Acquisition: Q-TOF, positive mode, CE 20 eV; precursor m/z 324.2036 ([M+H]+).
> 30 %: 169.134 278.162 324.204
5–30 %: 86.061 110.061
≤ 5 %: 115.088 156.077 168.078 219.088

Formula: C15H25N5O3
Smiles: C(C)N(C)C(=O)N1CCC(n2cnc(C(=O)OCC)c2N)CC1
